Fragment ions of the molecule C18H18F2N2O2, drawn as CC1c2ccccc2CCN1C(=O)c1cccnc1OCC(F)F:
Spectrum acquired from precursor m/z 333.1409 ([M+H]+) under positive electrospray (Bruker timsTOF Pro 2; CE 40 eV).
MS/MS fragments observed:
strong (>30%): 186.037 [C8H6F2NO2+]
medium (5-30%): 166.030 [C8H5FNO2+] 131.086 [C10H11+] 96.025 91.055 [C7H7+] 158.042 [C7H6F2NO+]
weak (<5%): 122.024 [C6H4NO2+] 124.020 106.029 [C6H4NO+] 138.035 [C7H5FNO+] 165.046 [C8H6FN2O+] 110.041
